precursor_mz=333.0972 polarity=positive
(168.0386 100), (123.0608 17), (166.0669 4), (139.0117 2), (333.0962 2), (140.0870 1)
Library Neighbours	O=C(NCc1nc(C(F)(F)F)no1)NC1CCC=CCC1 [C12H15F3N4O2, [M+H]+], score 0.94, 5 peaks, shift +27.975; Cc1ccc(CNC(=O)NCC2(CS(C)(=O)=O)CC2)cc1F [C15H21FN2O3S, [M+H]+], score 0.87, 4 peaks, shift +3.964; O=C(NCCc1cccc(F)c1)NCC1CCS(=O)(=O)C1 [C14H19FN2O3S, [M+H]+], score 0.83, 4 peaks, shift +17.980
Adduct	[M+H]+
Formula	C13H12F4N4O2
Precursor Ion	C13H13F4N4O2+
Fragments	168.0386 C4H5F3N3O+; 123.0608 C8H8F+
Smiles	C(NC(=O)NCCc1ccc(F)cc1)c1nc(C(F)(F)F)no1
Name	1-[2-(4-fluorophenyl)ethyl]-3-{[3-(trifluoromethyl)-1,2,4-oxadiazol-5-yl]methyl}urea
Instrument	Bruker timsTOF Pro 2
Collision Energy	20 eV
Ccs	162.8
